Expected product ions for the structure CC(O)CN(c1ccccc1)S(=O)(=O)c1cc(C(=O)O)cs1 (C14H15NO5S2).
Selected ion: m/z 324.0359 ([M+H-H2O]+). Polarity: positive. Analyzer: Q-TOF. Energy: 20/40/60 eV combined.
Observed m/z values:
m/z 77.0385,22%; 104.0501,37%; 105.0724,4%; 106.0668,8%; 115.0541,4%; 115.0569,4%; 116.0626,3%; 117.0595,5%; 132.0813,61%; 133.0885,100%; 174.9533,3%; 324.0401,16%
Collision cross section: 163.9
